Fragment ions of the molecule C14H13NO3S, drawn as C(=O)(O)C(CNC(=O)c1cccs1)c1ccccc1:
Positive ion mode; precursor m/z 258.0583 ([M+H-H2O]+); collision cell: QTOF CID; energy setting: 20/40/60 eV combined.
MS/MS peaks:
<masses>110.9903 103.0546 82.9958 77.0392 230.0639</masses>
<heights>1.00 0.22 0.06 0.04 0.02</heights>
<annotation>"C5H3OS+" "C8H7+" "C4H3S+" "C6H5+" "C13H12NOS+"</annotation>
CCS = 158.7
